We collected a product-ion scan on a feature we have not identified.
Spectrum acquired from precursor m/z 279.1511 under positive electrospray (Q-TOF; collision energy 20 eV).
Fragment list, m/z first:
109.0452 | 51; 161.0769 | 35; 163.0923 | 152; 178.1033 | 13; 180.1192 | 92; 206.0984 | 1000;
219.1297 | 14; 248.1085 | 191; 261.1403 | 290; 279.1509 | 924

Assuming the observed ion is [M+H]+, M is 279.1511 - 1.0073 = 278.1438 Da.
Mass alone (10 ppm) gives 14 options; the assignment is C15H19FN2O2, error +2.8 ppm, RDBE 7.
Taking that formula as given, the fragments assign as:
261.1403 C15H18FN2O+, loss of water (H2O)
248.1085 C14H15FNO2+, loss of methylamine (CH5N)
206.0984 C12H13FNO+, loss of C3H7NO
180.1192 C11H15FN+, loss of C4H5NO2
163.0923 C11H12F+, loss of C4H8N2O2
Which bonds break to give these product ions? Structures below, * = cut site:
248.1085 *C(=O)CC(=O)N1CCC(Cc2ccc(F)cc2)C1
206.0984 *C(=O)N1CCC(Cc2ccc(F)cc2)C1
180.1192 *N1CCC(Cc2ccc(F)cc2)C1
163.0923 *CCC(C*)Cc1ccc(F)cc1
Formula C15H19FN2O2 - structure CNC(=O)CC(=O)N1CCC(Cc2ccc(F)cc2)C1.
